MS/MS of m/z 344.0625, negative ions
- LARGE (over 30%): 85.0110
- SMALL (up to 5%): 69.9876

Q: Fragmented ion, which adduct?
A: [M-H]-
Q: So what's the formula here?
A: C17H16ClN3OS
Q: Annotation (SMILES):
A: CCc1nc(-n2cccc2)sc1C(=O)NCc1ccccc1Cl
Q: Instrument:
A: Orbitrap ID-X
Q: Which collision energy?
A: NCE 60%
